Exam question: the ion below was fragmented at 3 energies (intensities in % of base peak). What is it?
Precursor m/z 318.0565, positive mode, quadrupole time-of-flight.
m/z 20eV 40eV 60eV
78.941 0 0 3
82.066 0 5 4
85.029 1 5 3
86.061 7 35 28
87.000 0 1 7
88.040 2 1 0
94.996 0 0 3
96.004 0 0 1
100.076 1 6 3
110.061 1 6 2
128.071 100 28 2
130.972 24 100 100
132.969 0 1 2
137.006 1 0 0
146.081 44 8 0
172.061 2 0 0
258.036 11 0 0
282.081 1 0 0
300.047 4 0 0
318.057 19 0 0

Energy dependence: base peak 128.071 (C6H10NO2+) at low CE -> 130.972 (C5H4ClS+) at high CE.
Question: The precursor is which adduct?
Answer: [M+H]+
Question: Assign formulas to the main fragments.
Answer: 258.036 C11H13ClNO2S+, 146.081 C6H12NO3+, 130.972 C5H4ClS+, 128.071 C6H10NO2+, 86.061 C4H8NO+
Question: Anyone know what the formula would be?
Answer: C13H16ClNO4S
Question: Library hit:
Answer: 2-{4-[3-(5-chlorothiophen-2-yl)propanoyl]morpholin-2-yl}acetic acid
Question: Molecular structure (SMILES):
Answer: O=C(O)CC1CN(C(=O)CCc2ccc(Cl)s2)CCO1
